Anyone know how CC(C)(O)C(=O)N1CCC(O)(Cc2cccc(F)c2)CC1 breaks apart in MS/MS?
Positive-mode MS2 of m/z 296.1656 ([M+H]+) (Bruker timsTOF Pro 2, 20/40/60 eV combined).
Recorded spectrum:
(190.103, 100) = C12H13FN+, (278.155, 68) = C16H21FNO2+, (250.161, 54) = C15H21FNO+, (232.150, 49) = C15H19FN+, (260.145, 33) = C16H19FNO+, (109.045, 31) = C7H6F+, (192.119, 27) = C12H15FN+, (208.113, 24) = C12H15FNO+, (296.166, 21) = C16H23FNO3+, (147.061, 18) = C10H8F+, (150.072, 11) = C9H9FN+, (124.112, 11) = C8H14N+, (175.093, 8) = C12H12F+, (173.077, 7) = C12H10F+, (80.050, 7), (163.092, 6) = C11H12F+.
